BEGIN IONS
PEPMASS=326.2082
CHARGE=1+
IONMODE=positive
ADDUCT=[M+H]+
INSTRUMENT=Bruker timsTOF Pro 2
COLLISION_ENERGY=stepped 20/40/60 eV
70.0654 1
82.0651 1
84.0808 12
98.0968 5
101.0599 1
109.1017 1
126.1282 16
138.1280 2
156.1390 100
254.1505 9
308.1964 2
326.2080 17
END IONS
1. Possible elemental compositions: C17H23N7 (-1.8 ppm), C16H27N3O4 (+2.4 ppm), C14H29F2N3OS (+3.0 ppm), C11H25F2N7O2 (-8.8 ppm); 22 CHNOPSFCl formulas within 10 ppm
2. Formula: C16H27N3O4
3. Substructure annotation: methoxy, tertiary amine, morpholine
4. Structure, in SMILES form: COC1(c2nnc(CN3CC(C)(C)OC(C)(C)C3)o2)CCOC1
